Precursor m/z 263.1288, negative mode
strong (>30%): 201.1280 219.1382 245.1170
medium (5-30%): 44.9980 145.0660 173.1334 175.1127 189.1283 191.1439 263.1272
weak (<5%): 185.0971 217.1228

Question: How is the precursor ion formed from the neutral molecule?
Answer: [M-H]-
Question: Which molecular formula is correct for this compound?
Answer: C15H20O4
Question: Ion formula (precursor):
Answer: C15H19O4-
Question: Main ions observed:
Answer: 245.1170 C15H17O3-, 219.1382 C14H19O2-, 201.1280 C14H17O-, 191.1439 C13H19O-, 175.1127 C12H15O-
Question: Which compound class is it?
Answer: Prenol lipids / Terpene lactones
Question: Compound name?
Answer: Blennin B
Question: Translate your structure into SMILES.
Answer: CC1=C2CC(C)(C)CC2C(O)C2=C(C1)C(=O)OC2O
Question: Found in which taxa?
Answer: Lactarius blennius
Question: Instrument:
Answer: Orbitrap ID-X
Question: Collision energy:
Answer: stepped or merged NCE 20/30/60
